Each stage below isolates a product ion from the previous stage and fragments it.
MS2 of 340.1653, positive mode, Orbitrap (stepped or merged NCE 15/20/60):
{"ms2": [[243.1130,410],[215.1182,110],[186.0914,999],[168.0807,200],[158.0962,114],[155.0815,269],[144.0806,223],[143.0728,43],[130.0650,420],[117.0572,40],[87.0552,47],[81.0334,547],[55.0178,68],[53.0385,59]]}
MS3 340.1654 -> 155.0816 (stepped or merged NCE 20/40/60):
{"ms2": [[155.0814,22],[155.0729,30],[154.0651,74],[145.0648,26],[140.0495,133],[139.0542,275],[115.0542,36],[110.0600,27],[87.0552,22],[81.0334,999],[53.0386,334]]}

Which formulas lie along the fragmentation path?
C19H22N3O3+ -(C12H11NO)-> C7H11N2O2+
1. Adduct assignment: [M+H]+
2. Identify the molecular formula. C19H21N3O3
3. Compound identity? N-({[(furan-2-yl)methyl]carbamoyl}methyl)-4-(1H-indol-3-yl)butanamide
4. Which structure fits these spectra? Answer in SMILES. O=C(CCCc1c[nH]c2ccccc12)NCC(=O)NCc1ccco1
